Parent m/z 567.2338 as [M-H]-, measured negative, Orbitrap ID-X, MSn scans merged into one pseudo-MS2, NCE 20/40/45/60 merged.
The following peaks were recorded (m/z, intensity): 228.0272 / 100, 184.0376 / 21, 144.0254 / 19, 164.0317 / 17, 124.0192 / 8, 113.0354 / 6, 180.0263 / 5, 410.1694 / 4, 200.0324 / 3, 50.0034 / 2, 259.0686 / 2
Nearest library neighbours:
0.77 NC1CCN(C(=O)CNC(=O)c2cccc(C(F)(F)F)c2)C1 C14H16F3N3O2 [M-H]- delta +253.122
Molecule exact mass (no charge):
568.2410
Which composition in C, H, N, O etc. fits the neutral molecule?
C29H31F3N6O3
What's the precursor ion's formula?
C29H30F3N6O3-
Can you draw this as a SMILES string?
O=C(NCC(=O)N1CCC(NC2CCC(O)(c3ccc(-c4ncccn4)cn3)CC2)C1)c1cccc(C(F)(F)F)c1
